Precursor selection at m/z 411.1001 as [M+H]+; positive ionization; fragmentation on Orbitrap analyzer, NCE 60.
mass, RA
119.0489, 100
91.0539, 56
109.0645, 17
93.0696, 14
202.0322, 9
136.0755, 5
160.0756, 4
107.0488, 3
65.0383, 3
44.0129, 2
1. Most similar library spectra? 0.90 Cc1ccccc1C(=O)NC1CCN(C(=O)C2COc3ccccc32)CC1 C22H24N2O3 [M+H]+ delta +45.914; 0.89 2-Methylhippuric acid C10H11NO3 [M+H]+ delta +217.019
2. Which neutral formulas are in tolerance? C19H20FO7P (-0.6 ppm), C21H18N2O5S (-2.0 ppm), C27H16F2S (-3.1 ppm); 125 CHNOPSFCl formulas within 5 ppm
3. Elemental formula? C21H18N2O5S
4. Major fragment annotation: 119.0489 C8H7O+, 109.0645 C7H9O+, 91.0539 C7H7+
5. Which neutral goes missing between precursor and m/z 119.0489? C13H12N2O4S
6. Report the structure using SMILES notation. COc1ccc(-c2ccc(C(=O)O)o2)c(NC(=S)NC(=O)c2ccccc2C)c1
